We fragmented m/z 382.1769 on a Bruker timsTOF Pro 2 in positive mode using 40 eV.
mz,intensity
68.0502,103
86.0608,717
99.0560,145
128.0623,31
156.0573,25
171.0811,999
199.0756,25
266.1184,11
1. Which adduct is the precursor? [M+H]+
2. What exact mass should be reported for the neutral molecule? 381.1689
3. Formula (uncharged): C21H23N3O4
4. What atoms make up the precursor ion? C21H24N3O4+
5. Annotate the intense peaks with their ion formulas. 171.0811 C12H11O+; 99.0560 C4H7N2O+; 86.0608 C4H8NO+
6. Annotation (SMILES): CCc1nnc(C2CC(O)CN2C(=O)Cc2cccc3ccc(OC)cc23)o1
